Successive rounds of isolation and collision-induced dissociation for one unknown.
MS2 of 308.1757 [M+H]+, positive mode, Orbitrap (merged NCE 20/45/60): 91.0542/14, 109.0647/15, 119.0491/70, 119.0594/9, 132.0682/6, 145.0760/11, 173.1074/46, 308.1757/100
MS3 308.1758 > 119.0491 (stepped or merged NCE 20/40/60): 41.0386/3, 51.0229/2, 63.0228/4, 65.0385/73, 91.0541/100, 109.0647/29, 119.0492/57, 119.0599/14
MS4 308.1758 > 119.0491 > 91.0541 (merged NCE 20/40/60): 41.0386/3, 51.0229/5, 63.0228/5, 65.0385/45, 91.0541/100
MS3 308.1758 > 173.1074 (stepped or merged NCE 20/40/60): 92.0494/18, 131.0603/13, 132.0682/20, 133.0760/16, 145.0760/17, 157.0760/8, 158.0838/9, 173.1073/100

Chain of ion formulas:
C19H22N3O+ -(C11H15N3)-> C8H7O+ -(CO)-> C7H7+
C19H22N3O+ -(C8H9NO)-> C11H13N2+
Molecular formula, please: C19H21N3O
What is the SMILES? c1ccc2c(c1)nc(CNC(=O)c1cccc(C)c1)n2CCC
